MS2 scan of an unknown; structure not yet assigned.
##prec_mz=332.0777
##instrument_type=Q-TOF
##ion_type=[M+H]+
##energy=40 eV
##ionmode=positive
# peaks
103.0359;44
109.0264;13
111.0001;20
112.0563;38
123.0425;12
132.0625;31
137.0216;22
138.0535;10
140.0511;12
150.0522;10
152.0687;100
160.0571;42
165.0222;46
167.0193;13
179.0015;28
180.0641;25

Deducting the [M+H]+ adduct from the precursor gives 332.0777 - 1.0073 = 331.0704 Da.
Formula: C14H13ClF3N3O, +1.5 ppm, RDBE 8 (one of 73 candidates at 10 ppm).
The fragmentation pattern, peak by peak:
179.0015 C8H4ClN2O+, loss of C6H10F3N
152.0687 C6H9F3N+, loss of C8H5ClN2O
132.0625 C6H8F2N+, loss of C8H6ClFN2O
112.0563 C6H7FN+, loss of C8H7ClF2N2O
103.0359 C5H5F2+, loss of C9H9ClFN3O
Assign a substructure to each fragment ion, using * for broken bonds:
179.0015 *c1nc(-c2cccc(Cl)c2)no1
152.0687 *C1CN(C)CC1C(F)(F)F
Formula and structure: C14H13ClF3N3O; CN1CC(c2nc(-c3cccc(Cl)c3)no2)C(C(F)(F)F)C1
